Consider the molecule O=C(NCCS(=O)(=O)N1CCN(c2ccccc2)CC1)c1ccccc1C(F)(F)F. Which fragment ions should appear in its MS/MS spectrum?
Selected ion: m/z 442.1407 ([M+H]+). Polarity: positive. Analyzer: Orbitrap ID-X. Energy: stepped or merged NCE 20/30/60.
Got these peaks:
high (30-100%) at m/z 120.0805,163.1229,173.0208,280.0253,442.1406.
mid (5-30%) at m/z 130.0285,145.0258,150.0348,162.1151,189.1387,205.0430,210.1025,216.0631,233.0381.
low (0-5%) at m/z 110.9908,146.0962,161.1071,196.0567,260.0184,378.1789.
